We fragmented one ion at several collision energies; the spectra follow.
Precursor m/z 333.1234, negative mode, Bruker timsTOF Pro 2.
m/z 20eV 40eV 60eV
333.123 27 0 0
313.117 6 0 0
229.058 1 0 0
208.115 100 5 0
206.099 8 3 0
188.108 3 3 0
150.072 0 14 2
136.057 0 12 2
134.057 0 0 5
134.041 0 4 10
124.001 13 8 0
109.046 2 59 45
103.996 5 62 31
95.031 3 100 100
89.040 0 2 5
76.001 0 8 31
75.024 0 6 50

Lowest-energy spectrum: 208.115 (C12H15FNO-) on top. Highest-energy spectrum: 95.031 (C6H4F-) on top.
By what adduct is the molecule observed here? [M-H]-. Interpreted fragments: 208.115 C12H15FNO-, 150.072 C9H9FN-, 134.041 C8H5FN-, 124.001 C3HF3NO-, 109.046 C7H6F-, 103.996 C3F2NO-, 95.031 C6H4F-, 76.001 C2F2N-. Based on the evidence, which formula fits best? C15H18F4N2O2. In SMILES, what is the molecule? O=C(NCC(F)(F)F)N(Cc1cccc(F)c1)CC1CCCO1. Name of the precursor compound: 1-[(3-fluorophenyl)methyl]-1-[(oxolan-2-yl)methyl]-3-(2,2,2-trifluoroethyl)urea.
